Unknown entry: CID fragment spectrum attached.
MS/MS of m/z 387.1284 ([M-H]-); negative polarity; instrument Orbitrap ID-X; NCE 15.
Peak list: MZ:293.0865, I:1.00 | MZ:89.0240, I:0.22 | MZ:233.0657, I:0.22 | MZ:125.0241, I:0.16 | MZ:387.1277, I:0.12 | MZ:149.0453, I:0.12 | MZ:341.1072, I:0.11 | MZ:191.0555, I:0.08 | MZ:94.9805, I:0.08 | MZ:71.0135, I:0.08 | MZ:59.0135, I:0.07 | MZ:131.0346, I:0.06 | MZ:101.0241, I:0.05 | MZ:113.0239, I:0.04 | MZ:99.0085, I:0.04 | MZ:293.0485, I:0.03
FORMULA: C17H24O10
CLASS: Carbohydrates and carbohydrate conjugates
SMILES: OCC1(O)COC(OCC2OC(Oc3ccccc3)C(O)C(O)C2O)C1O
